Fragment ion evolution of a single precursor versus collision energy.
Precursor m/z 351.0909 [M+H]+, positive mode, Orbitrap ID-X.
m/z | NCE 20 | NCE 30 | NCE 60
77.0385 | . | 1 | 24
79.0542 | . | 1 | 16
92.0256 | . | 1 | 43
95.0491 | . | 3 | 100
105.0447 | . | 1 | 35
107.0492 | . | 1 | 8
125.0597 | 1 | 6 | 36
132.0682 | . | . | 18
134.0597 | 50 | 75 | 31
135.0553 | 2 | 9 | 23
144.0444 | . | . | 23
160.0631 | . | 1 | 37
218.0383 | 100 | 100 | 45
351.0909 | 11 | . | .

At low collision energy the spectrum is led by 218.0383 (C10H8N3OS+); at high energy, 95.0491 (C6H7O+) takes over.
1. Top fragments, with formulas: 218.0383 C10H8N3OS+; 134.0597 C8H8NO+; 95.0491 C6H7O+; 92.0256 C6H4O+; 79.0542 C6H7+; 77.0385 C6H5+
2. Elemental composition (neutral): C18H14N4O2S
3. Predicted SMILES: COc1ccc(C2Nn3c(nnc3-c3cc4ccccc4o3)S2)cc1
4. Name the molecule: 4-[3-(1-benzofuran-2-yl)-5,6-dihydro[1,2,4]triazolo[3,4-b][1,3,4]thiadiazol-6-yl]phenyl methyl ether
